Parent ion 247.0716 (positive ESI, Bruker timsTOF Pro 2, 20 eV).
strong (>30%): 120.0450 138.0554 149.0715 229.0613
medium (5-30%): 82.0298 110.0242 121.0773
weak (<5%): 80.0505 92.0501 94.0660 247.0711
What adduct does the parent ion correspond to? [M+H]+. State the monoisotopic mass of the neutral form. 246.0641. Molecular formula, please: C12H10N2O4. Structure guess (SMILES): O=C(Cc1ccon1)Nc1ccc(C(=O)O)cc1.
